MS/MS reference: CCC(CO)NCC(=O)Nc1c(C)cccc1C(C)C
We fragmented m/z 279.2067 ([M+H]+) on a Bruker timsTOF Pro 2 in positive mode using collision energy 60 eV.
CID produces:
+++ (above 30% of base peak): 105.0701,108.0812 [C7H10N+]
++ (5-30%): 91.0547 [C7H7+],134.0962 [C9H12N+],93.0577 [C6H7N+],150.1287 [C10H16N+],79.0545,119.0741 [C8H9N+],120.0812 [C8H10N+],77.0381 [C6H5+],102.0914 [C5H12NO+],148.1128 [C10H14N+],103.0548
+ (below 5%): 117.0709 [C9H9+],133.0893 [C9H11N+],146.0960 [C10H12N+],130.0636,118.0646 [C8H8N+],74.0591 [C3H8NO+]
Ion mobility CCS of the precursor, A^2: 170.8
